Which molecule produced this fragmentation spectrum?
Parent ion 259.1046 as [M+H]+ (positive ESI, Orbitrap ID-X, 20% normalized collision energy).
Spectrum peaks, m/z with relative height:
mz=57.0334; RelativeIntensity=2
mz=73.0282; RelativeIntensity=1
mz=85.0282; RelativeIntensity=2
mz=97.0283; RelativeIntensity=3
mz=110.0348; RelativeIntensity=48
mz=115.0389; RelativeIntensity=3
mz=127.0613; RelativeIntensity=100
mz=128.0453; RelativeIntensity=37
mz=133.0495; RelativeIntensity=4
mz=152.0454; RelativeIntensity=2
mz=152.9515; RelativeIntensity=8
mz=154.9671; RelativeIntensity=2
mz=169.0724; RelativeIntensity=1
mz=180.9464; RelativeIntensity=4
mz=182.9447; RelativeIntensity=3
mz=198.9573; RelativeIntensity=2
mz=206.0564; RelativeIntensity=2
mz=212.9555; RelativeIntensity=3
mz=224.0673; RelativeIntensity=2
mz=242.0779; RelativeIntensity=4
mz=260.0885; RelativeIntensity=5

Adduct [M+H]+ -> M = 259.1046 - 1.0073 = 258.0973 Da
Against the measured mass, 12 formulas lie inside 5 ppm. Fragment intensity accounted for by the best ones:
C10H10N8O -1.7 ppm, 63%
C12H13F3N2O -2.6 ppm, 79%
C5H10F4N8 +3.4 ppm, 64%
C9H14N4O5 +3.5 ppm, 87%
C7H16F2N4O2S +4.3 ppm, 6%
Unlike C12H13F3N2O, C9H14N4O5 can explain m/z 133.0495, namely as C5H9O4+.
C9H14N4O5 accounts for the largest share of fragment intensity and is selected (+3.5 ppm, RDBE 5).
Fragment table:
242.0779 C9H12N3O5+, loss of ammonia (H3N)
133.0495 C5H9O4+, loss of C4H6N4O
127.0613 C4H7N4O+, loss of an anhydropentose (C5H8O4)
110.0348 C4H4N3O+, loss of C5H11NO4
Fragments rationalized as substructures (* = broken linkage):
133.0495 *C1OC(CO)C(O)C1O
127.0613 *n1cnc(C(N)=O)c1N
Assigned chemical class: Nucleosides, nucleotides, and analogues > Imidazole ribonucleosides and ribonucleotides
Name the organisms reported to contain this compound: Neurospora crassa
The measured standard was Acadesine (C9H14N4O5), SMILES NC(=O)c1ncn(C2OC(CO)C(O)C2O)c1N.
